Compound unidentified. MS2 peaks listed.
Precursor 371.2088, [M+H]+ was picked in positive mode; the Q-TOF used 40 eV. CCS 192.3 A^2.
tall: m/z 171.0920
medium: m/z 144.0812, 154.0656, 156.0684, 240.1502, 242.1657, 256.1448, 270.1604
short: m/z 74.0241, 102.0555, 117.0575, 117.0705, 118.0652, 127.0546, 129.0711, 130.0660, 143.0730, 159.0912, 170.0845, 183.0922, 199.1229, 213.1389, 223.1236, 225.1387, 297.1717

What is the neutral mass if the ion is [M+H]+? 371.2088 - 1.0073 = 370.2015 Da.
Mass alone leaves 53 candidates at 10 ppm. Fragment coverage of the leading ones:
C20H26N4O3 +2.8 ppm, 95%
C18H23FN8 -3.9 ppm, 86%
C14H27N8O2P +5.6 ppm, 90%
C13H23FN10O2 +7.0 ppm, 91%
Fragments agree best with C20H26N4O3, which has 10 rings plus double bonds and a +2.8 ppm error.
Subformula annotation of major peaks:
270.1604 C16H20N3O+, loss of C4H7NO2
240.1502 C15H18N3+, loss of C5H9NO3
171.0920 C11H11N2+, loss of C9H16N2O3
156.0684 C10H8N2+, loss of C10H19N2O3
154.0656 C11H8N+, loss of C9H19N3O3
On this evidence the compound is ethyl 2-amino-3-{7,7-dimethyl-1-phenyl-1H,4H,5H,6H,7H,8H-pyrazolo[4,3-c]azepin-5-yl}-3-oxopropanoate (C20H26N4O3), SMILES CCOC(=O)C(N)C(=O)N1Cc2cnn(-c3ccccc3)c2CC(C)(C)C1.
